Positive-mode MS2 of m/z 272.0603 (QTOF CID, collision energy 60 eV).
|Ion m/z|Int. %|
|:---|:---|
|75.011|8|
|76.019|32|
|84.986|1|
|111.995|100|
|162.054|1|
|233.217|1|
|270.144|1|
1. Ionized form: [M+H]+
2. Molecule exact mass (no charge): 271.0524
3. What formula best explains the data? C11H11ClFN3O2
4. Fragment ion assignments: 111.995 C5H3ClN+
5. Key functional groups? amide; pyridine; pyrrolidine; aryl chloride
6. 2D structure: NC(=O)C1CC(F)CN1C(=O)c1ccc(Cl)cn1
